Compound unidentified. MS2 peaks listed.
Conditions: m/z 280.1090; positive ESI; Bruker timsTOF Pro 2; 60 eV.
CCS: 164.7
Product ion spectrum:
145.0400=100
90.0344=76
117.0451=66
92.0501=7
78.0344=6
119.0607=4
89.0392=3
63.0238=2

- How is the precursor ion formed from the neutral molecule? [M+H]+
- Formula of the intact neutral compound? C16H13N3O2
- Identify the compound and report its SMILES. O=C(Nc1cccc2c1CCO2)c1cnn2ccccc12
